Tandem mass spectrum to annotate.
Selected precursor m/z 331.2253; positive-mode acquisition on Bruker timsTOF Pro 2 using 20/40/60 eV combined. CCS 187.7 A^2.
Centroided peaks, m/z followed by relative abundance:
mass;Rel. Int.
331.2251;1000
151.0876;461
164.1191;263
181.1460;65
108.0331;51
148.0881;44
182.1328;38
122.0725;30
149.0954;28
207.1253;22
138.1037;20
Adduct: [M+H]+
Neutral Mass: 330.2168
Precursor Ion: C17H27N6O+
Fragments: 181.1460 C9H17N4+; 164.1191 C9H14N3+; 151.0876 C8H11N2O+; 148.0881 C8H10N3+
Formula: C17H26N6O
Rdbe: 8
Groups: amide; pyrazole
Smiles: CC(C)Cc1cc(C(=O)NC2CCc3nnc(C(C)C)n3C2)[nH]n1
